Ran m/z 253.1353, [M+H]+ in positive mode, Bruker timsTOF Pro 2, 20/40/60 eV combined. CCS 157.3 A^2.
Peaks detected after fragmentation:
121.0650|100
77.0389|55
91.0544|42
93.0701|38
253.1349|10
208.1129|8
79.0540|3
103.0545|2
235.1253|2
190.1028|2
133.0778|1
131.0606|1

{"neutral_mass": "252.1274", "precursor_ion": "C13H18FN2O2+", "fragments": "208.1129 C12H15FNO+; 121.0650 C8H9O+; 93.0701 C7H9+; 91.0544 C7H7+; 77.0389 C6H5+", "neutral_losses": "CH3NO (formamide (or NH3 + CO)) to 208.1129", "diagnostic_ions": "91.0544 = benzyl/tropylium, 77.0389 = phenyl", "formula": "C13H17FN2O2", "rdbe": "6", "groups": "amide, alcohol, tertiary amine, benzene ring, pyrrolidine", "smiles": "NC(=O)C1CC(F)CN1Cc1ccc(CO)cc1"}
